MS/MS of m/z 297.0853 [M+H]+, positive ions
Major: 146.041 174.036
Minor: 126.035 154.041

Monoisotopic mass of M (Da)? 296.0773. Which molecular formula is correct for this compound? C14H11F3N2O2. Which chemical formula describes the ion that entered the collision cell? C14H12F3N2O2+. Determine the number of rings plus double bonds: 9. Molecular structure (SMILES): O=C(c1cc(F)cc2cccnc12)N1CC(OC(F)F)C1. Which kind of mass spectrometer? Bruker timsTOF Pro 2. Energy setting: 40 eV.
